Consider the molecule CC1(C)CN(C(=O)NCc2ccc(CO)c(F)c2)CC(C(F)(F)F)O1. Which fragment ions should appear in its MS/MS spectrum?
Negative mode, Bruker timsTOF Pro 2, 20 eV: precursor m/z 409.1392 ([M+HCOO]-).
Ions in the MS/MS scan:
112.076[134]
180.047[47]
182.080[332]
363.134[999]
